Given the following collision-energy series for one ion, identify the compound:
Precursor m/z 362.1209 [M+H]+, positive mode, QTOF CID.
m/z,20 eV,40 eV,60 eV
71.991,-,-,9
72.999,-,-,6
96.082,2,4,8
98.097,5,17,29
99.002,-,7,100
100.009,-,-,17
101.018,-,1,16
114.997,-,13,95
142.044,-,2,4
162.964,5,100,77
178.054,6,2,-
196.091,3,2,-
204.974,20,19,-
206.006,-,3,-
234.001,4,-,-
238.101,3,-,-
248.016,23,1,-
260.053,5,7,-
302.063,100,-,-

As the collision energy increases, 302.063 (C11H16N3O3S2+) gives way to 99.002 (C3H3N2S+) as the dominant ion.
Fragments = 302.063 C11H16N3O3S2+; 248.016 C7H10N3O3S2+; 204.974 C5H5N2O3S2+; 162.964 C3H3N2O2S2+; 101.018 C3H5N2S+; 100.009 C3H4N2S+; 99.002 C3H3N2S+; 98.097 C6H12N+
Formula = C14H23N3O4S2
Smiles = CCCOC1CCCN(S(=O)(=O)c2cnc(NC(C)=O)s2)CC1
Name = N-{5-[(4-propoxyazepan-1-yl)sulfonyl]-1,3-thiazol-2-yl}acetamide
